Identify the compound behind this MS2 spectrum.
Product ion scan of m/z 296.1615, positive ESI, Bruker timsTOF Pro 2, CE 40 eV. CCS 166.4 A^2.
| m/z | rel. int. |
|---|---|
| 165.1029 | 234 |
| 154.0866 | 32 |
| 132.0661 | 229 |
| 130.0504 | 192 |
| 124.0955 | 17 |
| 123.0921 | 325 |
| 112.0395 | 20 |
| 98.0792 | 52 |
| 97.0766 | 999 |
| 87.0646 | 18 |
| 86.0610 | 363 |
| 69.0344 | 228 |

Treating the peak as [M+H]+ leaves a neutral of 296.1615 - 1.0073 = 295.1542 Da.
At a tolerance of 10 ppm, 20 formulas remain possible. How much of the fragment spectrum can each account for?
C14H21N3O4 +3.4 ppm, 97%
C12H18FN7O -5.0 ppm, 82%
C8H22N7O3P +6.9 ppm, 97%
C9H19F2N7O2 -8.8 ppm, 89%
Tie-break: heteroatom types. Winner C14H21N3O4 (+3.4 ppm, RDBE 6); runner-up C8H22N7O3P needs more element kinds.
Breaking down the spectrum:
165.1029 C9H13N2O+, loss of C5H9NO3
154.0866 C8H12NO2+, loss of C6H10N2O2
132.0661 C5H10NO3+, loss of C9H12N2O
130.0504 C5H8NO3+, loss of C9H14N2O
123.0921 C7H11N2+, loss of C7H11NO4
97.0766 C5H9N2+, loss of C9H13NO4
86.0610 C4H8NO+, loss of C10H14N2O3
69.0344 C4H5O+, loss of C10H17N3O3
Fragment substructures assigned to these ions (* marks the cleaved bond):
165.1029 *C(=O)CC(C)n1nc(C)cc1C
154.0866 *C(C)CC(=O)N1CCOC(*)C1
132.0661 *N1CCOC(C(=O)O)C1
130.0504 *N1CCOC(C(=O)O)C1
It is 4-[3-(3,5-dimethyl-1H-pyrazol-1-yl)butanoyl]morpholine-2-carboxylic acid, C14H21N3O4; SMILES string Cc1cc(C)n(C(C)CC(=O)N2CCOC(C(=O)O)C2)n1.
